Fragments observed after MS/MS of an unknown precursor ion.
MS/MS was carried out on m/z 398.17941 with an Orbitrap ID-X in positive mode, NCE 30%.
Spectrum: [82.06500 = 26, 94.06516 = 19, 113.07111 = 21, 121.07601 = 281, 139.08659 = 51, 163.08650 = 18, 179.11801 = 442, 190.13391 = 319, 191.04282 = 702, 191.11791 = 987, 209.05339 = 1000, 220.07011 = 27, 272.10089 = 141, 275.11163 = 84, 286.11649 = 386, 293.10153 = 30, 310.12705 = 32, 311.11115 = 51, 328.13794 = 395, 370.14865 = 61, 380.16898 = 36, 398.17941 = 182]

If [M+H]+ is correct, the neutral compound is 398.17941 - 1.0073 = 397.1721 Da.
Elemental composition C18H22F3N5O2 (-1.1 ppm, RDBE 9), picked from 45 formulas within 5 ppm.
Consistent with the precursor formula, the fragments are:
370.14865 C16H19F3N5O2+, loss of ethylene (C2H4)
328.13794 C14H17F3N5O+, loss of C4H6O
286.11649 C13H15F3N3O+, loss of C5H8N2O
272.10089 C12H13F3N3O+, loss of C6H10N2O
191.11791 C11H15N2O+, loss of C7H8F3N3O
191.04282 C7H6F3N2O+, loss of C11H17N3O
190.13391 C11H16N3+, loss of C7H7F3N2O2
179.11801 C10H15N2O+, loss of C8H8F3N3O
121.07601 C7H9N2+, loss of C11H14F3N3O2
Interpreted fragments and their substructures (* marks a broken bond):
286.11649 *C12CCC1CCN2C(=O)c1ccn(CCC(F)(F)F)n1
191.11791 *CCC1CCC1(*)c1nnc(C(C)C)o1
191.04282 *C(=O)c1ccn(CCC(F)(F)F)n1
179.11801 *CC1CCC1(*)c1nnc(C(C)C)o1
The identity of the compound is CC(C)c1nnc(C23CCC2CCN3C(=O)c2ccn(CCC(F)(F)F)n2)o1, formula C18H22F3N5O2.
